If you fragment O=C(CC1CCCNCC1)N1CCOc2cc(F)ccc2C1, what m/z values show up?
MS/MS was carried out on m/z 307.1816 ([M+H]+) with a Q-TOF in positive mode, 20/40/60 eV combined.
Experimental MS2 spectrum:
|mass|height|
|---:|---:|
|79.0552|3|
|96.0815|27|
|98.0969|5|
|122.0970|2|
|140.1075|38|
|151.0558|3|
|166.1234|2|
|168.0826|8|
|290.1550|4|
|307.1821|100|
